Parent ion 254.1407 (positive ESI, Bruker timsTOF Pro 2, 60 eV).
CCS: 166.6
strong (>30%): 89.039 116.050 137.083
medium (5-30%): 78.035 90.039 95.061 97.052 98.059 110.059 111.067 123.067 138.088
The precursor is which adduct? [M+H]+
What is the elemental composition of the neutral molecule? C14H15N5
What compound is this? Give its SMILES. N#Cc1cccc(CNc2nnc3n2CCCC3)c1
